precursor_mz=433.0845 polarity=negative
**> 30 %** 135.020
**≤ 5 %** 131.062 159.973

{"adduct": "[M-H]-", "candidate_formulas": "C20H20Cl2N4O3 (+1.2 ppm), C15H25ClF2N2O4S2 (+1.3 ppm), C21H12F2N6O3 (-4.9 ppm), C16H16Cl2N10O (+7.4 ppm), C20H19ClN2O7 (+8.5 ppm); 303 CHNOPSFCl formulas within 10 ppm", "formula": "C20H20Cl2N4O3", "rdbe": "12", "smiles": "O=C(Nc1ccc(Cl)c(Cl)c1)C1CCCCN1CCn1c(=O)oc2cccnc21", "instrument": "Bruker timsTOF Pro 2", "collision_energy": "60 eV", "ccs": "204.3"}
